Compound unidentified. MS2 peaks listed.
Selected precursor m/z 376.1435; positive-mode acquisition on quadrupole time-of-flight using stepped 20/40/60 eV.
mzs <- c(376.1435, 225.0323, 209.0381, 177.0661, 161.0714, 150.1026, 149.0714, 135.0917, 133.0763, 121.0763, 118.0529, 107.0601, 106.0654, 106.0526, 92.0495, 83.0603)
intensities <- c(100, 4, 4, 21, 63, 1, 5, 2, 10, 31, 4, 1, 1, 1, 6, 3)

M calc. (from [M+H]+): 376.1435 - 1.0073 = 375.1362 Da
98 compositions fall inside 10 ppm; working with C17H21N5O3S (-0.8 ppm; RDBE 10).
Fragment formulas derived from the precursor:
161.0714 C9H9N2O+, loss of C8H13N3O2S
149.0714 C8H9N2O+, loss of C9H13N3O2S
133.0763 C8H9N2+, loss of C9H13N3O3S
121.0763 C7H9N2+, loss of C10H13N3O3S
92.0495 C6H6N+, loss of C11H16N4O3S
Taken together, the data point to Cn1c(=O)n(C)c2cc(S(=O)(=O)NCC3CCn4ccnc4C3)ccc21 (C17H21N5O3S).
